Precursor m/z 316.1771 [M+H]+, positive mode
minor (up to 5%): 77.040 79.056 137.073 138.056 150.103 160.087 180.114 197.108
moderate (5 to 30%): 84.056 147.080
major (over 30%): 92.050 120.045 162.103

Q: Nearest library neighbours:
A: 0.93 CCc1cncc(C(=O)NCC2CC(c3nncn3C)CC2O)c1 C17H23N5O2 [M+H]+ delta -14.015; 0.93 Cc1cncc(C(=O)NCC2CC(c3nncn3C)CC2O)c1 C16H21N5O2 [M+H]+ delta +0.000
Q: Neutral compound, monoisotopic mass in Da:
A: 315.1695
Q: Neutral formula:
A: C16H21N5O2
Q: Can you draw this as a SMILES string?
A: Cc1ccc(C(=O)NCC2CC(c3nncn3C)CC2O)cn1
Q: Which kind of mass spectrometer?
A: Bruker timsTOF Pro 2
Q: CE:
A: 40 eV
Q: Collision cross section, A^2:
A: 177.1
